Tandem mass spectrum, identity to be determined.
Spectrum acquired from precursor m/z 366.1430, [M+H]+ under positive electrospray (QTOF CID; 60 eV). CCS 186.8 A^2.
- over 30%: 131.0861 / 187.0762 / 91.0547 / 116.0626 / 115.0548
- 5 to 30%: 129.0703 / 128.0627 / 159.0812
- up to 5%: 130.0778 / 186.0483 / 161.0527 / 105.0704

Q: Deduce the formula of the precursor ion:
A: C18H19F3N3O2+
Q: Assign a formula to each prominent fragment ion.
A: 187.0762 C12H11O2+, 129.0703 C10H9+
Q: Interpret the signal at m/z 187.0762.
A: C12H11O2+
Q: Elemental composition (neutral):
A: C18H18F3N3O2
Q: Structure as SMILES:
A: Cc1c(C(F)(F)F)nn(C)c1NC(=O)c1oc2c(C)ccc(C)c2c1C
